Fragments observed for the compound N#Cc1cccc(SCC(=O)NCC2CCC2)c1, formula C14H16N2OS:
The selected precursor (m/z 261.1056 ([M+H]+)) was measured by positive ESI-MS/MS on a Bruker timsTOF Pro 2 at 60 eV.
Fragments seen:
148.023 (10), 146.006 (11), 121.011 (52), 116.049 (26), 104.050 (100), 102.034 (41), 89.038 (7), 77.039 (70)
